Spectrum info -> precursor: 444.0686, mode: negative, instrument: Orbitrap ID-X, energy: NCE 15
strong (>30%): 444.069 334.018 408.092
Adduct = [M+Cl]-
Neutral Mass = 409.1001
Formula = C18H24BrN3O3
Smiles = CC(C)(C)OC(=O)N1C2CCC(C2)C1C(=O)Nc1ccc(Br)cc1N
